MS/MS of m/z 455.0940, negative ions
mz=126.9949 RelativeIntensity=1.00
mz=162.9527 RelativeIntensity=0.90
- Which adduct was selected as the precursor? [M+Cl]-
- What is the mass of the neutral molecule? 420.1241
- Possible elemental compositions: C24H21ClN2O3 (+1.3 ppm), C12H15F3N10O4 (+3.8 ppm), C10H23ClF5N6O2P (+4.1 ppm); 109 CHNOPSFCl formulas within 5 ppm
- MolecularFormula: C24H21ClN2O3
- Groups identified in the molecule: amide; benzene ring; aryl chloride
- Molecular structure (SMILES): O=C(COc1ccc(Cl)cc1)Nc1ccc2c(c1)N(C(=O)c1ccccc1)CCC2
- MS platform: Orbitrap ID-X
- Which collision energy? 60% (normalized)
